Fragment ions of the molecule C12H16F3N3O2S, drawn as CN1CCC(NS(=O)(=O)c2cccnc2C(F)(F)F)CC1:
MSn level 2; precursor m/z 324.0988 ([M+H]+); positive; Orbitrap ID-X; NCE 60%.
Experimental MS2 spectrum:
42.034: 152, 44.049: 255, 55.054: 999, 68.049: 147, 70.065: 956, 85.076: 119, 96.080: 146, 98.096: 940
